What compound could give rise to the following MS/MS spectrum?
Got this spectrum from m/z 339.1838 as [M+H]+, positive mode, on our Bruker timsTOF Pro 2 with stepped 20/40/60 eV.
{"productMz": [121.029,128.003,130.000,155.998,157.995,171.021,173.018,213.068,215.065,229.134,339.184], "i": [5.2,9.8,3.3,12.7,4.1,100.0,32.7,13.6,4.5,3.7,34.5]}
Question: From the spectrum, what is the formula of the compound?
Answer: C18H27ClN2O2
Question: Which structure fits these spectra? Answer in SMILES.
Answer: CCCOc1c(Cl)cc(CN2CC3CCC(N)C3C2)cc1OC
